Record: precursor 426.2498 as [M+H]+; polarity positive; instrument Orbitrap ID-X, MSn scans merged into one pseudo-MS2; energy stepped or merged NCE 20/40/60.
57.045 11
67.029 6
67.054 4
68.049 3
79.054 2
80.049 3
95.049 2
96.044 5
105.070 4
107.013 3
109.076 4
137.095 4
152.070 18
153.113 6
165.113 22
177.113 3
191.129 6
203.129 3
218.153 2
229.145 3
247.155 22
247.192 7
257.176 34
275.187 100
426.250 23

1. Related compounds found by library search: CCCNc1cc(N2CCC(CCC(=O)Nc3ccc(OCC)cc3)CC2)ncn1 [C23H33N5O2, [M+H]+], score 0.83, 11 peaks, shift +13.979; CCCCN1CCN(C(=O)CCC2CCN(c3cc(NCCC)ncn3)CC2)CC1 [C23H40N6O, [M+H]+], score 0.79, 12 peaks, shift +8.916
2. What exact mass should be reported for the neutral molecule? 425.2427
3. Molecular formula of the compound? C23H31N5O3
4. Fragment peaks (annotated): 275.187 C15H23N4O+, 257.176 C15H21N4+, 247.155 C13H19N4O+, 165.113 C8H13N4+, 152.070 C8H10NO2+
5. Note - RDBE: 11
6. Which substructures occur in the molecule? amide, benzene ring, piperidine, pyrimidine
7. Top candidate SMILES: CCCNc1cc(N2CCC(CCC(=O)Nc3ccc4c(c3)OCCO4)CC2)ncn1
